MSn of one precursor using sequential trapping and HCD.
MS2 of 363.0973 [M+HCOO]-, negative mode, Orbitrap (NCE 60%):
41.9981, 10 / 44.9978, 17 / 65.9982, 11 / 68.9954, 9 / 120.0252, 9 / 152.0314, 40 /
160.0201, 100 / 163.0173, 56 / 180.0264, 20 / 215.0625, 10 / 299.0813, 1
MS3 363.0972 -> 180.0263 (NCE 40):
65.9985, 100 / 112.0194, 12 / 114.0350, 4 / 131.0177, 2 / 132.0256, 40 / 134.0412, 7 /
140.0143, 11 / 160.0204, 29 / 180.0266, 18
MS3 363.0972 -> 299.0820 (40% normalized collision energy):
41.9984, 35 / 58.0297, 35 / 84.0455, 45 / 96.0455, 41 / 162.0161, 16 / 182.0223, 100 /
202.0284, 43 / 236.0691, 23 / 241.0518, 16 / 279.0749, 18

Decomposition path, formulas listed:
C15H15F4N2O4- -(C6H11F2NO3)-> C9H4F2NO-
C15H15F4N2O4- -(CH4O3)-> C14H11F4N2O-
Q: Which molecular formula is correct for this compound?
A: C14H14F4N2O2
Q: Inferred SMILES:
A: O=C1CCCC(C(=O)NCc2ccc(F)cc2C(F)(F)F)N1
